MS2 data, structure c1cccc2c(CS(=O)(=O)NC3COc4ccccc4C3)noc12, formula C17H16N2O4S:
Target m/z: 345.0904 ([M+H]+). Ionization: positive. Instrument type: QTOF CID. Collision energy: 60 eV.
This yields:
n	MZ	int	Annotation
1	77.040	49	C6H5+
2	79.055	25	C6H7+
3	91.055	4	C7H7+
4	102.035	12	C7H4N+
5	103.055	30	C8H7+
6	104.050	6	C7H6N+
7	105.034	4	C7H5O+
8	105.071	100	C8H9+
9	115.055	6	C9H7+
10	130.041	2	C9H6O+
11	131.049	4	C9H7O+
12	132.045	6	C8H6NO+
13	133.066	9	C9H9O+
14	145.066	3
CCS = 171.0
